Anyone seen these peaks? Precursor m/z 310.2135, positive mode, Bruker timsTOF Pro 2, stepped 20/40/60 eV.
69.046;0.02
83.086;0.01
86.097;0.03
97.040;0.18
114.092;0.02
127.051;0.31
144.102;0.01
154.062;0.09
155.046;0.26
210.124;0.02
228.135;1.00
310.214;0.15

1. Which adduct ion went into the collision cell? [M+H]+
2. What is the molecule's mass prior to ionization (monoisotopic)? 309.2052
3. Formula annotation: C16H27N3O3
4. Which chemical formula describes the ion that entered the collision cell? C16H28N3O3+
5. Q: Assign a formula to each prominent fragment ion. 228.135 C10H18N3O3+; 155.046 C6H7N2O3+; 154.062 C6H8N3O2+; 127.051 C5H7N2O2+; 97.040 C4H5N2O+
6. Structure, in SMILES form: Cc1noc(COCC(=O)N(CC(C)C)C2CCCCC2)n1
7. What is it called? N-cyclohexyl-2-[(3-methyl-1,2,4-oxadiazol-5-yl)methoxy]-N-(2-methylpropyl)acetamide
